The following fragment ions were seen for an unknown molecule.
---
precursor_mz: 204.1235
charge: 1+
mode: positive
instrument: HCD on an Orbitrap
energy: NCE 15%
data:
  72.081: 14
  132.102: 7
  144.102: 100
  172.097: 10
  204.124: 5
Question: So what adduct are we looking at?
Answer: [M+H]+
Question: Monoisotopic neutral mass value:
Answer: 203.1158
Question: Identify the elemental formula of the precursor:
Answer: C9H18NO4+
Question: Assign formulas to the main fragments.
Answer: 172.097 C8H14NO3+; 144.102 C7H14NO2+; 72.081 C4H10N+
Question: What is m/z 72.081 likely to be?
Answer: C4H10N+
Question: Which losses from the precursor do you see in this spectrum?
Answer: CH4O (methanol) to 172.097
Question: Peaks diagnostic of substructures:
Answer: 72.081 = valine immonium
Question: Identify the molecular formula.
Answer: C9H17NO4
Question: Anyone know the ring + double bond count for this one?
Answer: 2
Question: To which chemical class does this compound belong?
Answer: Carboxylic acids and derivatives / Amino acids, peptides, and analogues
Question: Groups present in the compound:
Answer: ester; amide; alcohol; methoxy
Question: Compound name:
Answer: methyl 2-(2-hydroxypropanoylamino)-3-methylbutanoate
Question: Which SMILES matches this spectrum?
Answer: C(=O)(NC(C(=O)OC)C(C)C)C(C)O
